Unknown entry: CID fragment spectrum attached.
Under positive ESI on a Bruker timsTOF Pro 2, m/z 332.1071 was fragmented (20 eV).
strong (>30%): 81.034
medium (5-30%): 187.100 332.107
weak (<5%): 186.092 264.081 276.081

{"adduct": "[M+H]+", "precursor_ion": "C16H18N3O3S+", "fragments": "276.081 C13H14N3O2S+; 264.081 C12H14N3O2S+; 187.100 C12H13NO+; 81.034 C5H5O+", "formula": "C16H17N3O3S", "rdbe": "10", "smiles": "Cc1ccc(N(Cc2ccco2)S(=O)(=O)c2cn(C)cn2)cc1", "name": "N-[(furan-2-yl)methyl]-1-methyl-N-(4-methylphenyl)-1H-imidazole-4-sulfonamide"}
